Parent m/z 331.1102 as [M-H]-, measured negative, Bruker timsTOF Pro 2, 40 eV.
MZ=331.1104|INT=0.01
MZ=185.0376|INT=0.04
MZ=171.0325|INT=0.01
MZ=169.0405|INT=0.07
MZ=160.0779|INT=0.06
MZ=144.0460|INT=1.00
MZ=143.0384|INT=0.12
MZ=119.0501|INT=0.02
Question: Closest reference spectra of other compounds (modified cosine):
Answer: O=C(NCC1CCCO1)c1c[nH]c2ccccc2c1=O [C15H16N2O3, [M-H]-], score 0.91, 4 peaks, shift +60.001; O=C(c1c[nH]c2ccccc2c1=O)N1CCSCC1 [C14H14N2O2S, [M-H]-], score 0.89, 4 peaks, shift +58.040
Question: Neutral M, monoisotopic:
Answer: 332.1161
Question: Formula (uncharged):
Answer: C20H16N2O3
Question: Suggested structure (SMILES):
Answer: c1(C(=O)NC(C)c2cc3ccccc3o2)c[nH]c(=O)c2ccccc12
